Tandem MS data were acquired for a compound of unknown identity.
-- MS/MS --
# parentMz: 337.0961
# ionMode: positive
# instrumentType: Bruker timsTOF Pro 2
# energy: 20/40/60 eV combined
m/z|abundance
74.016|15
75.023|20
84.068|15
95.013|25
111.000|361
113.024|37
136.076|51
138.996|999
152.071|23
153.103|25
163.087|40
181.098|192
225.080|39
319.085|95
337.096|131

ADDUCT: [M+H]+
NEUTRAL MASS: 336.0877
PRECURSOR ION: C16H18ClN2O4+
FRAGMENTS: 319.085 C16H16ClN2O3+, 225.080 C11H14ClN2O+, 181.098 C9H13N2O2+, 163.087 C9H11N2O+, 138.996 C7H4ClO+, 136.076 C8H10NO+, 113.024 C5H5O3+, 111.000 C6H4Cl+
FORMULA: C16H17ClN2O4
GROUPS: carboxylic acid, amide, benzene ring, piperazine, aryl chloride
SMILES: O=C(c1ccc(Cl)cc1)N1CCN(C(=O)C2(C(=O)O)CC2)CC1
